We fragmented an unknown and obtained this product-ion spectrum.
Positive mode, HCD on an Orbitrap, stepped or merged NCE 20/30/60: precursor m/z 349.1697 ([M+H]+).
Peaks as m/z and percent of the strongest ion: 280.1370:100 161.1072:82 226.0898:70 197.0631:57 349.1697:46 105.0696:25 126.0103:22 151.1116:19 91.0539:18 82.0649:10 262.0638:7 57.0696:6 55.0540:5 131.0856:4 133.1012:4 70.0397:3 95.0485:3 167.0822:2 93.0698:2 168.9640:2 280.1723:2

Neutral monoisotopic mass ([M+H]+): 349.1697 - 1.0073 = 348.1624 Da
Mass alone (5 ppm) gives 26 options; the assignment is C17H24N4O2S, error +1.2 ppm, RDBE 8.
Can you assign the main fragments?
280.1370 C15H22NO2S+, loss of C2H3N3
262.0638 C12H12N3O2S+, loss of C5H13N
226.0898 C11H16NO2S+, loss of C6H9N3
197.0631 C10H13O2S+, loss of C7H12N4
82.0649 C5H8N+, loss of C12H17N3O2S
Match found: C17H24N4O2S / CC(C)(C)c1ccc(S(=O)(=O)N2CCC(n3nccn3)CC2)cc1
